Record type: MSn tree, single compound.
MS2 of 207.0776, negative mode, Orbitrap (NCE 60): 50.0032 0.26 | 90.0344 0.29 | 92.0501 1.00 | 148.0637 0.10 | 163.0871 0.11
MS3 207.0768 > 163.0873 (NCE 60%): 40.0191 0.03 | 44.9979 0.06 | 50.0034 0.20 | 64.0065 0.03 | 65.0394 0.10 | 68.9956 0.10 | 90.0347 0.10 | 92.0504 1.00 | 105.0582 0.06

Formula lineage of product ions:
C10H11N2O3- -(CO2)-> C9H11N2O-
Question: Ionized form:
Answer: [M-H]-
Question: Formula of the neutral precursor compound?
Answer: C10H12N2O3
Question: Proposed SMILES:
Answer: Cc1nc(C(=O)N(C)C)ccc1C(=O)O
